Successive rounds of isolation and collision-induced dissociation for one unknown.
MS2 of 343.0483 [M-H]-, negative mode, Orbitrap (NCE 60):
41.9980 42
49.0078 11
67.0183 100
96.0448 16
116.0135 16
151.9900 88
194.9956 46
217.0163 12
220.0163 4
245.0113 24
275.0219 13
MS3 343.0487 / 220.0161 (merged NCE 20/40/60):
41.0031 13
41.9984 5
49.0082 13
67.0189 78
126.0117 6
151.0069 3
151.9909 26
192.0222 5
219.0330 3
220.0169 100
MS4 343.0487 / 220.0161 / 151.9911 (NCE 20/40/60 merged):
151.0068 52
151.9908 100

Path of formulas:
C17H12ClN2O4-, minus C6H5NO2 gives C11H7ClNO2-, minus C4H4O gives C7H3ClNO-
{"formula": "C17H13ClN2O4", "smiles": "c1cc(Cl)cc(C(=O)NCc2ccco2)c1NC(=O)c1ccco1", "name": "N-(4-chloro-2-{[(2-furylmethyl)amino]carbonyl}phenyl)-2-furamide"}
